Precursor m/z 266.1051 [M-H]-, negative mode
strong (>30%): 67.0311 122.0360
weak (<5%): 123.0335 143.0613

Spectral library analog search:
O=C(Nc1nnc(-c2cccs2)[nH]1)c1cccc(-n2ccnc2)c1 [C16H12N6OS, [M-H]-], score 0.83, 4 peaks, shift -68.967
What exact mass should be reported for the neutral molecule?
267.1120
Formulas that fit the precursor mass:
C14H13N5O (+1.4 ppm), C9H13F4N5 (+6.2 ppm), C9H19FN3O3P (-9.1 ppm); 16 CHNOPSFCl formulas within 10 ppm
Q: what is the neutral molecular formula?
C14H13N5O
Assign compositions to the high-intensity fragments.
143.0613 C9H7N2-; 122.0360 C5H4N3O-; 67.0311 C3H3N2-
Propose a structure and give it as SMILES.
Cc1c[nH]nc1NC(=O)c1cccc(-n2cccn2)c1
Instrument:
Bruker timsTOF Pro 2
Collision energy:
60 eV
Collision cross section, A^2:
163.8
